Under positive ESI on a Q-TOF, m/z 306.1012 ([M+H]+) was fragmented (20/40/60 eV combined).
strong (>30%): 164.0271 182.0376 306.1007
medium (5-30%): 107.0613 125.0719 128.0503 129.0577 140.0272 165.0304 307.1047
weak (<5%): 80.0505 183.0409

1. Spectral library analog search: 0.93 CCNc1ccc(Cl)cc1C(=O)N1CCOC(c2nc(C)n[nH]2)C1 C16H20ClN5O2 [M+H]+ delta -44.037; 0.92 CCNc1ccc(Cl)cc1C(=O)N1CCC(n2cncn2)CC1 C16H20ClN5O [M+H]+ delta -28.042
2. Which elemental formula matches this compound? C15H16ClN3O2
3. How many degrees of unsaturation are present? 9
4. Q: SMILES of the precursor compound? CCNc1ccc(Cl)cc1C(=O)Nc1c[nH]c(=O)c(C)c1
5. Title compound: 5-chloro-2-(ethylamino)-N-(5-methyl-6-oxo-1,6-dihydropyridin-3-yl)benzamide
